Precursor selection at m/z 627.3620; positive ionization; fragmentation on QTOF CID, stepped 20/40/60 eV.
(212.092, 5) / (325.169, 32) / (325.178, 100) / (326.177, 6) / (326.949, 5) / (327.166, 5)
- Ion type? [2M+Na]+
- Predicted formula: C15H22N6O
- Identity: 2-({5-ethyl-[1,2,4]triazolo[1,5-a]pyrimidin-7-yl}amino)-1-(piperidin-1-yl)propan-1-one
- SMILES: CCc1cc(NC(C)C(=O)N2CCCCC2)n2ncnc2n1
